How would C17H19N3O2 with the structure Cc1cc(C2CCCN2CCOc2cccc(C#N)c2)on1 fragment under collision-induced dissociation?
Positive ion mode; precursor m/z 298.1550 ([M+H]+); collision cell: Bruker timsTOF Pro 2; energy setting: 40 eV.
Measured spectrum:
Abundant: 215.118	82.029	97.089	96.081. Less abundant: 146.060	175.087	110.060	67.054	82.065	124.076	118.065	108.081.
CCS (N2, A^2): 172.8
